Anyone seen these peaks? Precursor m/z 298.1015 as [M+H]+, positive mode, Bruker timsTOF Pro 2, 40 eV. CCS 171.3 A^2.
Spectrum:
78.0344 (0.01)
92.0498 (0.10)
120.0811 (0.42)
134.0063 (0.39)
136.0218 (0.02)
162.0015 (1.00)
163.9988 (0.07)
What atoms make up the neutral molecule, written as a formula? C16H15N3OS. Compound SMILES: CCC(NC(=O)c1ccc2ncsc2c1)c1ccccn1.
